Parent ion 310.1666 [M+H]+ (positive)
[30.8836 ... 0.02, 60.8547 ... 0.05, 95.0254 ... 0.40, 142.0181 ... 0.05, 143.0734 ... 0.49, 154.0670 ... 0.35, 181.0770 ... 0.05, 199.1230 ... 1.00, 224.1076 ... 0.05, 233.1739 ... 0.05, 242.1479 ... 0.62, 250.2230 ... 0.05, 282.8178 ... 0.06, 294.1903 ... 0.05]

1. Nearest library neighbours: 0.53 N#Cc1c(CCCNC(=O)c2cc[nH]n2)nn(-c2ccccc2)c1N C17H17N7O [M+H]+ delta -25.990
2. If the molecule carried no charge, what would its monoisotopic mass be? 309.1590
3. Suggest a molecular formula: C17H19N5O
4. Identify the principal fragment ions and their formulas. 199.1230 C13H15N2+, 181.0770 C12H9N2+, 154.0670 C11H8N+, 95.0254 C4H3N2O+
5. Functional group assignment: amide, benzene ring, imidazole, pyrazole
6. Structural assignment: Cc1cc(C)n(-c2ccc(C(C)NC(=O)c3cnc[nH]3)cc2)n1
7. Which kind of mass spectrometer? Bruker timsTOF Pro 2
8. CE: 20/40/60 eV combined
9. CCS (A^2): 253.3
